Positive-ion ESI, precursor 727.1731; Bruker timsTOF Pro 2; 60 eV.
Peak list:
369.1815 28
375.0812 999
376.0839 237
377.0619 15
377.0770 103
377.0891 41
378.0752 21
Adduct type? [2M+Na]+. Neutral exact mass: 352.0915. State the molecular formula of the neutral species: C16H20N2O3S2.
